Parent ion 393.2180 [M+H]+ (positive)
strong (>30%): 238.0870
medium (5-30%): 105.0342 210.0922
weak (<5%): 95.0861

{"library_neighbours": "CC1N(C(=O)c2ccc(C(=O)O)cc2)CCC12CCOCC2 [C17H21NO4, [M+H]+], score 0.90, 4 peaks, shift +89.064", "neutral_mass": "392.2100", "formula": "C24H28N2O3", "precursor_ion": "C24H29N2O3+", "fragments": "238.0870 C15H12NO2+, 210.0922 C14H12NO+, 105.0342 C7H5O+", "diagnostic_ions": "105.0342 = benzoyl", "smiles": "Cc1ccc(C(=O)N2CCOC3(CCCCC3)C2)cc1NC(=O)c1ccccc1", "instrument": "Bruker timsTOF Pro 2", "collision_energy": "40 eV", "ccs": "202.1"}
